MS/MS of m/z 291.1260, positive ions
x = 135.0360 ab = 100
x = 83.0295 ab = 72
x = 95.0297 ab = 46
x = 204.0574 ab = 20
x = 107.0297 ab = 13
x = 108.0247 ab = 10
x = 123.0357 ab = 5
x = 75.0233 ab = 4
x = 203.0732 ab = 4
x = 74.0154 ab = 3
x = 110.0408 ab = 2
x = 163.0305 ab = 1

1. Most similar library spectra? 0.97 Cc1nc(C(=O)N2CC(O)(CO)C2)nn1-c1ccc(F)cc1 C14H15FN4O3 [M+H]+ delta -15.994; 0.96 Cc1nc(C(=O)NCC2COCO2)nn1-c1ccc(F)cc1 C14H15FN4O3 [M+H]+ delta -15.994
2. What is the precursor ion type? [M+H]+
3. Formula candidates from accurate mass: C13H22O5S (-0.2 ppm), C14H15FN4O2 (+2.8 ppm), C12H20FN2O3P (-2.9 ppm), C10H20F2O7 (+3.5 ppm), C14H23FOS2 (+4.4 ppm); 30 CHNOPSFCl formulas within 10 ppm
4. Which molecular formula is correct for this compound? C14H15FN4O2
5. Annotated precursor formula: C14H16FN4O2+
6. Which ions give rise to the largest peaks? 204.0574 C10H7FN3O+; 203.0732 C10H8FN4+; 95.0297 C6H4F+; 75.0233 C6H3+
7. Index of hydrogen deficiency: 9
8. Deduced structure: Cc1nc(C(=O)N2CCCOC2)nn1-c1ccc(F)cc1
9. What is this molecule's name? 3-[1-(4-fluorophenyl)-5-methyl-1H-1,2,4-triazole-3-carbonyl]-1,3-oxazinane
10. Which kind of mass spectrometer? Bruker timsTOF Pro 2
11. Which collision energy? 60 eV
12. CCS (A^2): 166.6
